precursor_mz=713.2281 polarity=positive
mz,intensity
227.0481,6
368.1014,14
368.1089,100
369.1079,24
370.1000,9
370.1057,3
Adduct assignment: [2M+Na]+. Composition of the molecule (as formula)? C14H23N3O3S2. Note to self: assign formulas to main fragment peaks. 227.0481 C9H11N2O3S+. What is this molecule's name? 1-(1-methanesulfonylpiperidin-3-yl)-3-methyl-3-[1-(thiophen-2-yl)ethyl]urea. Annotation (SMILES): CC(c1cccs1)N(C)C(=O)NC1CCCN(S(C)(=O)=O)C1. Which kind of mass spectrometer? Bruker timsTOF Pro 2. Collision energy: 40 eV. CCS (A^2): 255.6.
